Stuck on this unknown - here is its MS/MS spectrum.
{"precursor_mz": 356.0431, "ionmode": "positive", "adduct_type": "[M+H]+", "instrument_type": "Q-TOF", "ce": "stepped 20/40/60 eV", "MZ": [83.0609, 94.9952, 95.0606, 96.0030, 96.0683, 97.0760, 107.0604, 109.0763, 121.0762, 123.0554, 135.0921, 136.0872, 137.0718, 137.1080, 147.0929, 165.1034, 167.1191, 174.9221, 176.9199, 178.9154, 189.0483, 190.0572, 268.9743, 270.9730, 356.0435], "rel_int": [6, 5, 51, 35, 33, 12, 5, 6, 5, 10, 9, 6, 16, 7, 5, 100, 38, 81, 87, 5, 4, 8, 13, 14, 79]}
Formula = C14H18BrN3OS
Smiles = Cn1ccnc1C1OCCCC1NCc1csc(Br)c1
